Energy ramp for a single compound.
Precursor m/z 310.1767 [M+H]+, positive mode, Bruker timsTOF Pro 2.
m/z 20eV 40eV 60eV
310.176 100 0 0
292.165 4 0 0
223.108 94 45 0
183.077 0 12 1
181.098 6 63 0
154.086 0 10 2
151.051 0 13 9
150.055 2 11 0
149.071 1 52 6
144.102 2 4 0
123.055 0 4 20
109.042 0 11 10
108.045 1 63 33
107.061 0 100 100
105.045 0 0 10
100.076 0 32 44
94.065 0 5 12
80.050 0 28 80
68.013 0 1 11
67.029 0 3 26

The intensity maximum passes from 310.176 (C15H24N3O4+) at low energy to 107.061 (C6H7N2+) at high energy.
Formula	C15H23N3O4
Smiles	c1(C)onc(C2CC2)c1C(=O)NC(CO)CN1CCOCC1
